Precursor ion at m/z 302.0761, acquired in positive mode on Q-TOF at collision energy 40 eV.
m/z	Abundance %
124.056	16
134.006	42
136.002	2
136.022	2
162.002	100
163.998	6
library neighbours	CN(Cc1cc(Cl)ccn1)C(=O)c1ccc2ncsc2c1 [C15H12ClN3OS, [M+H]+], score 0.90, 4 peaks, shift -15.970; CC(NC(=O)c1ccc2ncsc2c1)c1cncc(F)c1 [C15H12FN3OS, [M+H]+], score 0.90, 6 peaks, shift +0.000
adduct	[M+H]+
formula	C15H12FN3OS
fragments	162.002 C8H4NOS+; 134.006 C7H4NS+; 124.056 C7H7FN+
groups	amide, benzene ring, pyridine, thiazole, aryl fluoride
smiles	c1ccc(F)c(C(C)NC(=O)c2ccc3ncsc3c2)n1
